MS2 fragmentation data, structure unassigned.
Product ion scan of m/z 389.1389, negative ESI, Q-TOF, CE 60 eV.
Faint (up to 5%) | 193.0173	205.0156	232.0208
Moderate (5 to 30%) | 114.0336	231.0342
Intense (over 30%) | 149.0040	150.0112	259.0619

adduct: [M-H]-
neutral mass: 390.1459
precursor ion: C19H22ClN4O3-
fragments: 150.0112 C8H5ClN-, 149.0040 C8H4ClN-, 114.0336 C8H4N-
formula: C19H23ClN4O3
rdbe: 10
groups: amide, urea, benzene ring, indole, piperidine, morpholine, aryl chloride
name: N-[1-(6-chloro-1H-indole-2-carbonyl)piperidin-4-yl]morpholine-4-carboxamide
smiles: O=C(NC1CCN(C(=O)c2cc3ccc(Cl)cc3[nH]2)CC1)N1CCOCC1
